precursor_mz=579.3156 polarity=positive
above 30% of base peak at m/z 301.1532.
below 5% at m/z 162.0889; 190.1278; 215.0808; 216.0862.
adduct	[2M+Na]+
formula	C15H22N2O3
fragments	301.1532 C15H22N2NaO3+
groups	amide; methoxy; primary amine; benzene ring; piperidine
smiles	COc1ccccc1OCCC(=O)N1CCCC(N)C1
instrument	Bruker timsTOF Pro 2
collision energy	60 eV
ccs	230.2
